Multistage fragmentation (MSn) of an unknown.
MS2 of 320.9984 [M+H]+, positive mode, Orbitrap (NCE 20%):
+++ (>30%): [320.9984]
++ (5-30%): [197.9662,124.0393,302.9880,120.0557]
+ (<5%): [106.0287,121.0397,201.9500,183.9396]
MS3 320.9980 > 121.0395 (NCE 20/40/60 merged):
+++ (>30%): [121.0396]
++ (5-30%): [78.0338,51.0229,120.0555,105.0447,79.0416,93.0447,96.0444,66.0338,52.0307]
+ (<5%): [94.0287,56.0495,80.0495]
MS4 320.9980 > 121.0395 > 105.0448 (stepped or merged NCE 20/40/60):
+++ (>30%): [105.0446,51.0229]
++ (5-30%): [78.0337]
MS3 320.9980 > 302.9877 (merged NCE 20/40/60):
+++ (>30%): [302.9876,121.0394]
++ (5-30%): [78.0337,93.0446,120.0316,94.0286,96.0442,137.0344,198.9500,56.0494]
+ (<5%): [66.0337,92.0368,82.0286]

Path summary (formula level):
C12H10BrN4O2+ -(C6H5BrN2O)-> C6H5N2O+ -(O)-> C6H5N2+
C12H10BrN4O2+ -(H2O)-> C12H8BrN4O+
FORMULA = C12H9BrN4O2
SMILES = O=C(NNC(=O)c1cncc(Br)c1)c1cccnc1
